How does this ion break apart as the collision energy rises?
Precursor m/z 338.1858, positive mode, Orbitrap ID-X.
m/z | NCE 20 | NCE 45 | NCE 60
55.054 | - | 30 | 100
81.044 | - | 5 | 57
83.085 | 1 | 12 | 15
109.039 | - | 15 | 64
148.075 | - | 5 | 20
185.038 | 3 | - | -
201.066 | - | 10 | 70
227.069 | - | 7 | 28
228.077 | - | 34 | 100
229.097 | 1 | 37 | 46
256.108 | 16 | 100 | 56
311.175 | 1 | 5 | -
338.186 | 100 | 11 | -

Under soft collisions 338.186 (C20H24N3O2+) leads; under hard collisions 228.077 (C12H10N3O2+) leads.
The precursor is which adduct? [M+H]+. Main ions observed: 256.108 C14H14N3O2+; 228.077 C12H10N3O2+; 227.069 C12H9N3O2+; 83.085 C6H11+; 55.054 C4H7+. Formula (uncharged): C20H23N3O2. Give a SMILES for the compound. CCOc1ccc(-c2cc3c(=O)n(CC4CCCC4)ccn3n2)cc1.
